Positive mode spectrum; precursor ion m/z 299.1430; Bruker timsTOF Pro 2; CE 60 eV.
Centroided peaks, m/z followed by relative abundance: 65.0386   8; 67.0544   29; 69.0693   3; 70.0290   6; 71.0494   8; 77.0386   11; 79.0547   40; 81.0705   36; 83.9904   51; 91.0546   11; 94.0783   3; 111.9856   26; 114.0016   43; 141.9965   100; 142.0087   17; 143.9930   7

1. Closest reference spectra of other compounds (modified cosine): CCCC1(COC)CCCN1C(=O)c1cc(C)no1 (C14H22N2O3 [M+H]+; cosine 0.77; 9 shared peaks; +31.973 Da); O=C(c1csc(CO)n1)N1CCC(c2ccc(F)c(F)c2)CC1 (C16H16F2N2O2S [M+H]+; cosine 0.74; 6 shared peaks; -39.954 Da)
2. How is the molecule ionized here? [M+H]+
3. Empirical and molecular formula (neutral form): C14H22N2O3S
4. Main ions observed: 141.9965 C5H4NO2S+; 114.0016 C4H4NOS+; 83.9904 C3H2NS+; 81.0705 C6H9+; 79.0547 C6H7+
5. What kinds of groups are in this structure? amide; alcohol; methoxy; thiazole
6. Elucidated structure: CCC1(CC)C(NC(=O)c2csc(CO)n2)CC1OC
